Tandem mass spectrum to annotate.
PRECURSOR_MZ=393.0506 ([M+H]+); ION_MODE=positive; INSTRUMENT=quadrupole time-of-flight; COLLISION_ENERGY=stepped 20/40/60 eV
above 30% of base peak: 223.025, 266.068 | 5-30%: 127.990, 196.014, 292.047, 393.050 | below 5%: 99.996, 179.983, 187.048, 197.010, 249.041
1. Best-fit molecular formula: C15H13Cl2F3N4O
2. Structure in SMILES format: C1CN(c2ncc(C(F)(F)F)cc2Cl)CCN1C(=O)c1cc(Cl)c[nH]1
